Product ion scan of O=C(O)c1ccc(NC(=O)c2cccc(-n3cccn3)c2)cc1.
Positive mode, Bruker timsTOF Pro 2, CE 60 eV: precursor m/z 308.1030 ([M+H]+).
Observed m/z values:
116.0499 (999), 143.0609 (822, C9H7N2+), 117.0471 (488), 142.0528 (414, C9H6N2+), 89.0386 (330, C7H5+), 90.0341 (73, C6H4N+), 171.0558 (62, C10H7N2O+), 108.0441 (62, C6H6NO+), 115.0546 (48), 102.0340 (44, C7H4N+), 91.0540 (28), 93.0343 (27, C6H5O+), 65.0388 (26), 75.0218 (26, C6H3+)
CCS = 174.8
